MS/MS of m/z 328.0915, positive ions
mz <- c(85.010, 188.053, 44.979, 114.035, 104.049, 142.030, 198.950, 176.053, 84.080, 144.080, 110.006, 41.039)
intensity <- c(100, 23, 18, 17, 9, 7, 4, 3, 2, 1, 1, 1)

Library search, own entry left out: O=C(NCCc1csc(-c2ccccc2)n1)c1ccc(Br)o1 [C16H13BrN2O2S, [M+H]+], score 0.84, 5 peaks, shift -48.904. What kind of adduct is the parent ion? [M+H]+. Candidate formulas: C17H14FN3OS (+0.2 ppm), C7H18ClF3N5O2P (+1.1 ppm), C20H13N3S (+3.7 ppm), C8H15ClFN7O4 (-4.8 ppm), C19H15ClFNO (+4.9 ppm); 34 CHNOPSFCl formulas within 5 ppm. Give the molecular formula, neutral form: C17H14FN3OS. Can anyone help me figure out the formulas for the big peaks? 188.053 C11H10NS+. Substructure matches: amide, benzene ring, pyridine, thiazole, aryl fluoride. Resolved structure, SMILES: O=C(NCCc1csc(-c2ccccc2)n1)c1ccc(F)cn1. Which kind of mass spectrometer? Orbitrap ID-X. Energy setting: NCE 60%.
